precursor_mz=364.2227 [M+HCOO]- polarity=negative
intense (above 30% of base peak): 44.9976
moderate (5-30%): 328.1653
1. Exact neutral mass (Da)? 319.2260
2. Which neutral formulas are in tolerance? C11H26FN9O (+0.2 ppm), C13H30ClN7 (-2.0 ppm), C16H28F3N3 (+3.0 ppm), C14H25N9 (+3.8 ppm), C18H29N3O2 (-4.6 ppm)
3. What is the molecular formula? C18H29N3O2
4. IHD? 6
5. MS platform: Orbitrap ID-X
6. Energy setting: NCE 15
